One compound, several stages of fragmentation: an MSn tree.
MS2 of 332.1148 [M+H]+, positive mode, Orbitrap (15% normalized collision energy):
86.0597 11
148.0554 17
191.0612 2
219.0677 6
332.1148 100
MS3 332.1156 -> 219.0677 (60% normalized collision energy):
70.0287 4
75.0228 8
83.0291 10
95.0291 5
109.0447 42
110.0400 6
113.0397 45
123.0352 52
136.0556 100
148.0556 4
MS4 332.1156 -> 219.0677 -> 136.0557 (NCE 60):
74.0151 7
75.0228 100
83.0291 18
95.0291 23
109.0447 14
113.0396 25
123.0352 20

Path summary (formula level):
C15H15FN5O3+ -(C5H7NO2)-> C10H8FN4O+
Formula	C15H14FN5O3
Smiles	Cc1c(N2C(=O)C3CC(O)CN3C2=O)nnn1-c1ccc(F)cc1
